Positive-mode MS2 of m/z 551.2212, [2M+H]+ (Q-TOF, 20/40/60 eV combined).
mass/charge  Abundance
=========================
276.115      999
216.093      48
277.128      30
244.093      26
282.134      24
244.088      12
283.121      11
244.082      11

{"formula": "C14H14FN3O2", "rdbe": "9", "groups": "ester; methoxy; benzene ring; aryl fluoride", "smiles": "COC(=O)C1CCc2nnc(-c3ccccc3F)n2C1"}
